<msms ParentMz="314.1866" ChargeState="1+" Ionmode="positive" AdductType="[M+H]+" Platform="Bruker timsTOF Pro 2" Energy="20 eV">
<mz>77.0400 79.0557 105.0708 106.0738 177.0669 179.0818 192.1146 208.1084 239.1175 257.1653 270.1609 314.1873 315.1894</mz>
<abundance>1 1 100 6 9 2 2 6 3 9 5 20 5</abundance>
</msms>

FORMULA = C18H23N3O2
SMILES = Cc1cccc(CN(C)C(=O)c2n[nH]c3c2CC(C)OC3C)c1
